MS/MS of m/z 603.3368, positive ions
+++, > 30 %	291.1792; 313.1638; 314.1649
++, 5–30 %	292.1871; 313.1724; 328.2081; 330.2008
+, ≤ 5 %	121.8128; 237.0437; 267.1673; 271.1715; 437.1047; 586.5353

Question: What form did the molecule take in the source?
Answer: [2M+Na]+
Question: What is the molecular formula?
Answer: C15H22N4O2
Question: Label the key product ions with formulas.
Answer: 313.1638 C15H22N4NaO2+
Question: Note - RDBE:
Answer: 7
Question: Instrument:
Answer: Bruker timsTOF Pro 2
Question: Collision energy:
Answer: 40 eV
Question: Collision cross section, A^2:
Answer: 244.5
